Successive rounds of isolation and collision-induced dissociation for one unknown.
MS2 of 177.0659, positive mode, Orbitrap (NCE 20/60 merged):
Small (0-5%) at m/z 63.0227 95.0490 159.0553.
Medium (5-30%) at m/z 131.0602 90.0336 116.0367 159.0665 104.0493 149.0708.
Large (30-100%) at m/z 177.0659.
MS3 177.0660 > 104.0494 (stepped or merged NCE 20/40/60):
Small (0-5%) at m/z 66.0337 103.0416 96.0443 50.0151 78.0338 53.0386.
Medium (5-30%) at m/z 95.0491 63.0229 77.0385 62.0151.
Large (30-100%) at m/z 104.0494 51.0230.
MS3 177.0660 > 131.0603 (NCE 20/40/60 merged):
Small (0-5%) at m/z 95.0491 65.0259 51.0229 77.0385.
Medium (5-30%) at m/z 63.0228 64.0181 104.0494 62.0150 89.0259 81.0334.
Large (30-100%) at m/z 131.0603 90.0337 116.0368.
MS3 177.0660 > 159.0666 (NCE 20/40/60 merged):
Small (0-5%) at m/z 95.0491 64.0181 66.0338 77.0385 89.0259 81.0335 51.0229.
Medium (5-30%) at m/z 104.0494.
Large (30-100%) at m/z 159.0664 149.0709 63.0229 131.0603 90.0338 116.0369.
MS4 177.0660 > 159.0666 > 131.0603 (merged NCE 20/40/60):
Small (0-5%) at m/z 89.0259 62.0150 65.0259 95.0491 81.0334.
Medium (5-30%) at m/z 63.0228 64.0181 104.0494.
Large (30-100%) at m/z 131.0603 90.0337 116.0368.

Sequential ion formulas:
C9H9N2O2+ -(CH2O2)-> C8H7N2+
1. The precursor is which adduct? [M+H]+
2. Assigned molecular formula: C9H8N2O2
3. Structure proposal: Cn1cnc2c(C(=O)O)cccc21
